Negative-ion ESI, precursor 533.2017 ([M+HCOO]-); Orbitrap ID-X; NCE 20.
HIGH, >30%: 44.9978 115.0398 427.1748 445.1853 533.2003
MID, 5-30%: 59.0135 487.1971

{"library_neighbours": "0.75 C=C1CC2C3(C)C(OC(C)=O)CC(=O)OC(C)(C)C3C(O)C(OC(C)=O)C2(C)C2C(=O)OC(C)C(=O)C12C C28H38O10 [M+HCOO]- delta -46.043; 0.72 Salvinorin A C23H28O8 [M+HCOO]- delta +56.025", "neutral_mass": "488.2046", "formula": "C26H32O9", "diagnostic_ions": "59.0135 = acetate or sugar cross-ring ion", "class": "Prenol lipids / Triterpenoids", "np_class": "Terpenoids; Triterpenoids", "groups": "lactone; ketone; alcohol; furan; epoxide", "smiles": "CC1(C)OC(=O)CC(O)C2(C)C1CC(=O)C1(C)C2C(O)CC2(C)C(c3ccoc3)OC(=O)C3OC321", "reported_from": "Clausena excavata"}
